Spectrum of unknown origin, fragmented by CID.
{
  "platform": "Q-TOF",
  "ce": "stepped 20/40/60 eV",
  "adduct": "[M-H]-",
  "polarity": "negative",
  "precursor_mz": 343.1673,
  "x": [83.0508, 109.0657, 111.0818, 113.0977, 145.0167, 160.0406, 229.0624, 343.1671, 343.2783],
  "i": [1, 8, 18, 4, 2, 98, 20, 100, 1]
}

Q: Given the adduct [M-H]-, what is the neutral mass? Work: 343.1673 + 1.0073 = 344.1746 Da.
How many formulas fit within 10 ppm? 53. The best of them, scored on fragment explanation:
C12H24N8O2S +0.8 ppm, 98%
C19H24N2O4 +2.8 ppm, 100%
C17H21FN6O -4.4 ppm, 100%
C12H21FN8O3 +7.3 ppm, 87%
C14H22F2N6O2 -7.7 ppm, 87%
Rather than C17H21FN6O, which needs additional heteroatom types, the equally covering C19H24N2O4 is selected (+2.8 ppm, RDBE 9).
The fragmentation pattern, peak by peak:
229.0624 C12H9N2O3-, loss of C7H14O
160.0406 C9H6NO2-, loss of C10H17NO2
113.0977 C7H13O-, loss of C12H10N2O3
111.0818 C7H11O-, loss of C12H12N2O3
109.0657 C7H9O-, loss of C12H14N2O3
Q: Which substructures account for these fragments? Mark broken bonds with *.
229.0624 *CCNC(=O)c1ccc2c(c1)C(=O)N(C)C2=O
160.0406 *c1ccc2c(c1)C(=O)N(C)C2=O
113.0977 *OC1CCCCC1C
111.0818 *OC1CCCCC1C
Candidate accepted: CC1CCCCC1OCCNC(=O)c1ccc2c(c1)C(=O)N(C)C2=O, C19H24N2O4.
